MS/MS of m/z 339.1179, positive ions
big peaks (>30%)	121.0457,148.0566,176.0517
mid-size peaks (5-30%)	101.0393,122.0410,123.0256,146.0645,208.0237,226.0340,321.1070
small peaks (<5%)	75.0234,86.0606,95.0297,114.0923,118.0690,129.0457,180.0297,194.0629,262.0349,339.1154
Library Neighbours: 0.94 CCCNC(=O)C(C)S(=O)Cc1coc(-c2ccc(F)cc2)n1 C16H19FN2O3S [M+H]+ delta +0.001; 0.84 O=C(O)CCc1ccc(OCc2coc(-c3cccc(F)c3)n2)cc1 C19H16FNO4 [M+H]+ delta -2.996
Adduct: [M+H]+
Formula: C16H19FN2O3S
Fragments: 226.0340 C10H9FNO2S+, 208.0237 C10H7FNOS+, 176.0517 C10H7FNO+, 148.0566 C9H7FN+, 146.0645 C6H12NOS+
Smiles: CCCNC(=O)C(C)S(=O)Cc1coc(-c2cccc(F)c2)n1
Instrument: Bruker timsTOF Pro 2
Collision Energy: 20/40/60 eV combined
Ccs: 177.0
